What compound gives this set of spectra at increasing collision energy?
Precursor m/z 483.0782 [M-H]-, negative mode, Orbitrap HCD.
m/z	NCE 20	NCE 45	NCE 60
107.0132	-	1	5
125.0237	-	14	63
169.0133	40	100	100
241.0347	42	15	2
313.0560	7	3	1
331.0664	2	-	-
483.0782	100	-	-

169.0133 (C7H5O5-) becomes the base peak at high energy, while 483.0782 (C20H19O14-) holds that role at low energy.
Q: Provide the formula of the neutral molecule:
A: C20H20O14
Q: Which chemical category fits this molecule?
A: Benzenoids / Benzene and substituted derivatives
Q: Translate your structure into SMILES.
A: O=C(OCC1OC(O)C(O)(COC(=O)c2cc(O)c(O)c(O)c2)C1O)c1cc(O)c(O)c(O)c1
Q: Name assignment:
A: Hamamelitannin
